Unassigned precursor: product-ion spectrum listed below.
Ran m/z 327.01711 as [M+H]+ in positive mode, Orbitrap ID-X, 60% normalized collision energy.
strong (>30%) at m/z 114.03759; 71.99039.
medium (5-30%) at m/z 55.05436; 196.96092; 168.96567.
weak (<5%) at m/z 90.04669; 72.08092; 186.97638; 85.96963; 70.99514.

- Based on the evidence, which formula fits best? C13H15BrN2OS
- What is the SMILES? N(C(=O)c1ccc(C)c(Br)c1)C(=S)N1CCCC1
